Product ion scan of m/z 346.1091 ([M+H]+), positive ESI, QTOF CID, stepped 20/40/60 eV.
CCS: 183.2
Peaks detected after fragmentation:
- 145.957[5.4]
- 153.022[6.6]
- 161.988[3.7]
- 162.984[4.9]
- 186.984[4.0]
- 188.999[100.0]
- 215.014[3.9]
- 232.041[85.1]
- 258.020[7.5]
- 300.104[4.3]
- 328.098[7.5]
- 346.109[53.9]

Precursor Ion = C15H22Cl2N3O2+
Formula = C15H21Cl2N3O2
Groups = amide; alcohol; aniline nitrogen; pyridine; piperazine; aryl chloride
Smiles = c1(Cl)cnc(N2CCN(C(=O)C(O)CCCC)CC2)c(Cl)c1
Name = 1-[4-(3,5-dichloropyridin-2-yl)piperazin-1-yl]-2-hydroxyhexan-1-one
